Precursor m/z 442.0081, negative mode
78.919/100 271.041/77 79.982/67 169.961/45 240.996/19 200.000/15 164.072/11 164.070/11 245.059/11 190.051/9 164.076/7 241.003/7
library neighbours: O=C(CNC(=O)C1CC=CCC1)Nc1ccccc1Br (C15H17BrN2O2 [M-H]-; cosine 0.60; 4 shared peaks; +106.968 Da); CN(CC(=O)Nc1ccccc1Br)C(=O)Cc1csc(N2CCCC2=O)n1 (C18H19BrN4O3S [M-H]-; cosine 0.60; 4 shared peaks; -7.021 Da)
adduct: [M-H]-
formula: C16H18BrN3O5S
fragments: 271.041 C10H11N2O5S-; 79.982 H2NO2S-; 78.919 Br-
rdbe: 9
groups: amide, sulfonamide, benzene ring, furan, aryl bromide
smiles: Cc1oc(C)c(S(N)(=O)=O)c1C(=O)N(C)CC(=O)Nc1ccccc1Br
instrument: Bruker timsTOF Pro 2
collision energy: 40 eV
ccs: 190.3
